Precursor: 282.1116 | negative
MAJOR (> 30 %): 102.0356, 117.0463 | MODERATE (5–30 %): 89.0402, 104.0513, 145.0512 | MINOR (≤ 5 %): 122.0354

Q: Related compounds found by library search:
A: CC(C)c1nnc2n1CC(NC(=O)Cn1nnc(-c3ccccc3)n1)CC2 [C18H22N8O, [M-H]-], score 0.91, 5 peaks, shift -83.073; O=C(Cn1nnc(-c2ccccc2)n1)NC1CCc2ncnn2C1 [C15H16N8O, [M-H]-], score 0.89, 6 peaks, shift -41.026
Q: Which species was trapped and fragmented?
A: [M-H]-
Q: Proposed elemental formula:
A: C13H13N7O
Q: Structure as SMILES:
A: Cn1cc(NC(=O)Cn2nnc(-c3ccccc3)n2)cn1
Q: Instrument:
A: Bruker timsTOF Pro 2
Q: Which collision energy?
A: 40 eV
Q: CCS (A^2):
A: 173.2
